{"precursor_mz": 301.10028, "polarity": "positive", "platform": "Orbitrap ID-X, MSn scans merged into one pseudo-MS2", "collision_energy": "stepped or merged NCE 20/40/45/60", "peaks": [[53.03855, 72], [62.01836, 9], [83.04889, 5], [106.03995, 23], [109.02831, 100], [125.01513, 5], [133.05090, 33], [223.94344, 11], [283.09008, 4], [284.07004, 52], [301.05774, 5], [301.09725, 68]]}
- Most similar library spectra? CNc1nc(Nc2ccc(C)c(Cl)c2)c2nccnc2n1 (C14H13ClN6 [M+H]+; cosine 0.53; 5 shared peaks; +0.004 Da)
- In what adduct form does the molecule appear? [M+H]+
- Monoisotopic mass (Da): 300.0932
- Assigned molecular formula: C16H16N2O2S
- Which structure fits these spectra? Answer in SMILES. Cc1ccc(C(=O)Nc2sc3c(c2C#N)CCC(C)C3)o1
